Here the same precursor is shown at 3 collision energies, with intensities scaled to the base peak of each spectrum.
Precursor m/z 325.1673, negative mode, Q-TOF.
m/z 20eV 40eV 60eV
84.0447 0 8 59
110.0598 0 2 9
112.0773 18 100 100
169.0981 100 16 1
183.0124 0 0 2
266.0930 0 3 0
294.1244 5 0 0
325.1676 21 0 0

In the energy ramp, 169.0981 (C8H13N2O2-) starts as the base peak and 112.0773 (C6H10NO-) ends as it.
1. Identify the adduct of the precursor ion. [M-H]-
2. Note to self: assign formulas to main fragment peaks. 169.0981 C8H13N2O2-, 112.0773 C6H10NO-, 84.0447 C4H6NO-
3. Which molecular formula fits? C18H22N4O2
4. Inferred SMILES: c1(-c2ccccc2)c[nH]c(CN(C)C(=O)C2(C(=O)NC)CCC2)n1
